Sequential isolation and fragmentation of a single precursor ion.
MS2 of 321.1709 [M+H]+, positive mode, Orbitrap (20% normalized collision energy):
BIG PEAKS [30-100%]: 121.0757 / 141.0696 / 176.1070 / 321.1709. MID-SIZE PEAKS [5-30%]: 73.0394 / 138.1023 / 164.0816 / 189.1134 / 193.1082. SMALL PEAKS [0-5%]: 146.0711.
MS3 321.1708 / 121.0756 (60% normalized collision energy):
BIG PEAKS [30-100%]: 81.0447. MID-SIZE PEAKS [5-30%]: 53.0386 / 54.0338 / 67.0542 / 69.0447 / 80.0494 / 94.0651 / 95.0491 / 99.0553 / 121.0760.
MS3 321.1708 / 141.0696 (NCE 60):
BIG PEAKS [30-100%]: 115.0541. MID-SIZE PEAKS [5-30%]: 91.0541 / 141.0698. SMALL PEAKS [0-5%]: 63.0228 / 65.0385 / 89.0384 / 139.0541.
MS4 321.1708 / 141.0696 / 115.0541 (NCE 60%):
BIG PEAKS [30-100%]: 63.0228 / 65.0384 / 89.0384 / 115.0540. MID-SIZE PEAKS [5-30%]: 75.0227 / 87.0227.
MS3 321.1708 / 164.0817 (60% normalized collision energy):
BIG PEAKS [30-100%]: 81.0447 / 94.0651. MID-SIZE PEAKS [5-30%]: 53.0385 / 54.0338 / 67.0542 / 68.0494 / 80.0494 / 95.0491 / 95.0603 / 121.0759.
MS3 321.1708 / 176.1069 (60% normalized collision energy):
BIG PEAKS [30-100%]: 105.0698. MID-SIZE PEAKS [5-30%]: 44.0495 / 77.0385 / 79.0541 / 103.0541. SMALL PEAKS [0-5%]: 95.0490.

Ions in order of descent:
C19H21N4O+, minus C12H12N2O gives C7H9N2+
C19H21N4O+, minus C8H12N4O gives C11H9+, minus C2H2 gives C9H7+
C19H21N4O+, minus C11H11N gives C8H10N3O+
{"formula": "C19H20N4O", "smiles": "O=C(NCc1cccc2ccccc12)NC1CCn2nccc2C1"}
